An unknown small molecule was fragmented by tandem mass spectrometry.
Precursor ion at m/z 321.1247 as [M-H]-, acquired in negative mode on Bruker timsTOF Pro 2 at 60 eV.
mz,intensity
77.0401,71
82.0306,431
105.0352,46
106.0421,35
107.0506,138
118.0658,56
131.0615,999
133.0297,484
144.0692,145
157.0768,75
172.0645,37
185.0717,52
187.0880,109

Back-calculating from [M-H]-, 321.1247 + 1.0073 yields a neutral mass of 322.1320 Da.
Note: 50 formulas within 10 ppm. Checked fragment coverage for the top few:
C19H18N2O3 +0.7 ppm, 100%
C12H18N8OS -1.4 ppm, 100%
C9H16F2N8O3 +2.0 ppm, 100%
C16H19FN2O4 -2.8 ppm, 100%
Equal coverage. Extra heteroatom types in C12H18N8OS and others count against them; C19H18N2O3 stands (+0.7 ppm, RDBE 12).
Fragments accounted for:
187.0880 C11H11N2O-, loss of C8H6O2
185.0717 C11H9N2O-, loss of C8H8O2
157.0768 C10H9N2-, loss of C9H8O3
144.0692 C9H8N2-, loss of C10H9O3
133.0297 C8H5O2-, loss of C11H12N2O
118.0658 C8H8N-, loss of C11H9NO3
107.0506 C7H7O-, loss of C12H10N2O2
82.0306 C4H4NO-, loss of C15H13NO2
77.0401 C6H5-, loss of C13H12N2O3
Assign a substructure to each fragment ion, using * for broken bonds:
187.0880 *Nc1cc(-c2nc(C)co2)ccc1C
185.0717 *Nc1cc(-c2nc(C)co2)ccc1C
133.0297 *C(=O)Cc1ccccc1O
107.0506 *Cc1ccccc1O
The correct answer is 2-(2-hydroxyphenyl)-N-[2-methyl-5-(4-methyl-1,3-oxazol-2-yl)phenyl]acetamide, C19H18N2O3, SMILES Cc1coc(-c2ccc(C)c(NC(=O)Cc3ccccc3O)c2)n1.
